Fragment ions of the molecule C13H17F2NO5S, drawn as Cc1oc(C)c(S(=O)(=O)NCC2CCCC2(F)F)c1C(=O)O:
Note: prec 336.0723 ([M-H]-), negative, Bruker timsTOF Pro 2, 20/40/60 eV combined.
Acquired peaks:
# Abundant
272.077 / 292.083
# Less abundant
178.035 / 198.041 / 336.073
# Low abundance
95.051 / 159.012 / 174.023
